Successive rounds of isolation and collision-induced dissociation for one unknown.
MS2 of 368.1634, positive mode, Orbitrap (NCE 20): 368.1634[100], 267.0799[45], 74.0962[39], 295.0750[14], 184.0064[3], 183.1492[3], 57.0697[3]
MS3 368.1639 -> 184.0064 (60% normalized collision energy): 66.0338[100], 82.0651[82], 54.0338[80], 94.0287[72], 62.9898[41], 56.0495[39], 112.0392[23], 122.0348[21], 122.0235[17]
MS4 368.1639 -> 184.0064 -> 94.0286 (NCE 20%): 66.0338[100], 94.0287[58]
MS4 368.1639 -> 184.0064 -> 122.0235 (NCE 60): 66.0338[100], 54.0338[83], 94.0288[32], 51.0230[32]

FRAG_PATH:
C17H26N3O4S+ -(C10H20N2O)-> C7H6NO3S+ -(CH2OS)-> C6H4NO2+
Question: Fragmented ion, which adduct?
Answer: [M+H]+
Question: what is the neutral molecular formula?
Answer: C17H25N3O4S
Question: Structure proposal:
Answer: CC(C)CNC(=O)C1CCN(C(=O)c2ccc(S(C)(=O)=O)nc2)CC1
